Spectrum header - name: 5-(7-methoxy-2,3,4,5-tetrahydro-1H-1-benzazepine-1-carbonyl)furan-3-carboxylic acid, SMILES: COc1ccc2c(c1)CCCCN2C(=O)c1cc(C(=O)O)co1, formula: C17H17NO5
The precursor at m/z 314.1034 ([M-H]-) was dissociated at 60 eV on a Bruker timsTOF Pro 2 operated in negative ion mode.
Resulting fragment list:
131.0370 74
132.0456 845
133.0654 54
143.0504 23
144.0453 39
160.0770 999
161.0845 685
Collision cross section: 180.5
